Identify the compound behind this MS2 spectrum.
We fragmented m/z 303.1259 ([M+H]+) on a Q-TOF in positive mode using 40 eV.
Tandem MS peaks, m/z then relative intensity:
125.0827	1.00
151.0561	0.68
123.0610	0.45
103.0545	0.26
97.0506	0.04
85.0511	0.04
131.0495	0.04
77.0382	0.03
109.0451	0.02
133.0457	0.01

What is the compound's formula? C15H15FN4O2. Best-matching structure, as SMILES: O=C(Nc1nncn1C1CC1)C1CCOc2c(F)cccc21. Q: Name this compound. N-(4-cyclopropyl-4H-1,2,4-triazol-3-yl)-8-fluoro-3,4-dihydro-2H-1-benzopyran-4-carboxamide.
